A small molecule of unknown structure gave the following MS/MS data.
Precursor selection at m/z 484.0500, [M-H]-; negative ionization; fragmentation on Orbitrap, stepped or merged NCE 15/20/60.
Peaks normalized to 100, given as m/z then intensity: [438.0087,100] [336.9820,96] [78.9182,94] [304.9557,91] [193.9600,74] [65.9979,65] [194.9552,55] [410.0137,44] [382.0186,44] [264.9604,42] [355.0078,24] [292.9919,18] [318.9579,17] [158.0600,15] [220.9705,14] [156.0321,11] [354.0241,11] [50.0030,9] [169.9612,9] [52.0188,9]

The [M-H]- assignment implies a neutral mass of 484.0500 + 1.0073 = 485.0573 Da.
Elemental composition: C22H20BrN3O5, -2.8 ppm, RDBE 14.
With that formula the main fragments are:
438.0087 C20H13BrN3O4-, loss of ethanol (C2H6O)
410.0137 C19H13BrN3O3-, loss of C3H6O2
382.0186 C18H13BrN3O2-, loss of C4H6O3
336.9820 C13H10BrN2O4-, loss of C9H9NO
304.9557 C12H6BrN2O3-, loss of C10H13NO2
292.9919 C12H10BrN2O2-, loss of C10H9NO3
264.9604 C10H6BrN2O2-, loss of C12H13NO3
78.9182 Br-, loss of C22H19N3O5; bromide
65.9979 C3NO-, loss of C19H19BrN2O4
The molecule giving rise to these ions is CCOC(=O)c1nn(-c2cccc(Br)c2)c(=O)cc1OCC(=O)NCc1ccccc1 (C22H20BrN3O5).
